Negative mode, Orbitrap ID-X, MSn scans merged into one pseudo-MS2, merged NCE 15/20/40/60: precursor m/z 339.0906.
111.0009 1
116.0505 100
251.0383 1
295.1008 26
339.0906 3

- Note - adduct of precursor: [M-H]-
- Elemental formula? C19H17ClN2O2
- Which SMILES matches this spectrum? CCCN1C(=O)C(O)(c2c[nH]c3ccccc23)c2cc(Cl)ccc21
- Annotated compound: 5-chloro-1-propyl-3-hydroxy-1,3-dihydro-3,3'-(1'H,2H)-bisindol-2-one
